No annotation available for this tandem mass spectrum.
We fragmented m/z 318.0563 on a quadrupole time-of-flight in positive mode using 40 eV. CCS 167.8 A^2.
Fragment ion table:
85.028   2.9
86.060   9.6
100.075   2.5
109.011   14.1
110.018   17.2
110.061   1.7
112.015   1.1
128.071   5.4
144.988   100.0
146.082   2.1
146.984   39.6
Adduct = [M+H]+
Formula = C13H16ClNO4S
Name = 2-{4-[2-(5-chlorothiophen-2-yl)propanoyl]morpholin-2-yl}acetic acid
Smiles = CC(C(=O)N1CCOC(CC(=O)O)C1)c1ccc(Cl)s1
